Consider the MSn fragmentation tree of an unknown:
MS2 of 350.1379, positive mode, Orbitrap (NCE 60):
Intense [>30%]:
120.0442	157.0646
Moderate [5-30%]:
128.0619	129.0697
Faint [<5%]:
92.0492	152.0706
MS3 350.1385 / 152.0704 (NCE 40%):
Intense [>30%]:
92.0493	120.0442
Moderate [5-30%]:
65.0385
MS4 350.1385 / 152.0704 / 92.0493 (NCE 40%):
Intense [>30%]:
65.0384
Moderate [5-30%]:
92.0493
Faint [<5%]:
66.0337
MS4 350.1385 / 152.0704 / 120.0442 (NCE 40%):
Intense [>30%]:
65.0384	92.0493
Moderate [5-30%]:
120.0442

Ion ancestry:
C21H20NO4+, minus C13H10O2 gives C8H10NO2+, minus C2H4O2 gives C6H6N+
C21H20NO4+, minus C13H10O2 gives C8H10NO2+, minus CH4O gives C7H6NO+
{"adduct": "[M+H]+", "formula": "C21H19NO4", "smiles": "COC(=O)c1ccccc1NC(=O)CCc1ccc(-c2ccccc2)o1"}
